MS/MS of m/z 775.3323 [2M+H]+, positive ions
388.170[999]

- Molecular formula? C20H25N3O3S
- Which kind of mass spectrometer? Bruker timsTOF Pro 2
- CE: 20 eV
- CCS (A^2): 278.9
